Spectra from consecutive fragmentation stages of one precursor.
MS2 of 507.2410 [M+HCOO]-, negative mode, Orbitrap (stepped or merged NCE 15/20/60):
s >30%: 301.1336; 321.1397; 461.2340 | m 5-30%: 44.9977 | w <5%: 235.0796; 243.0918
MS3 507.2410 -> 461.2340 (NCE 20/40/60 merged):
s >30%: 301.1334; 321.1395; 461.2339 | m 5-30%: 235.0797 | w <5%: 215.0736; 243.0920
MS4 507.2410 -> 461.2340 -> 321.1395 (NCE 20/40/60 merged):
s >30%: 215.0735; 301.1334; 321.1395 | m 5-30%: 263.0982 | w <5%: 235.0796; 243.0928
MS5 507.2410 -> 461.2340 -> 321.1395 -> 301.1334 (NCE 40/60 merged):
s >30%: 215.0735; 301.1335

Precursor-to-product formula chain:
C28H32FN4O4- -(CH2O2)-> C27H30FN4O2-
Formula: C27H31FN4O2
Smiles: O=C(NCCN1CCCC1)c1cc(-c2ccc(CN3CCOCC3)cc2)nc2ccc(F)cc12
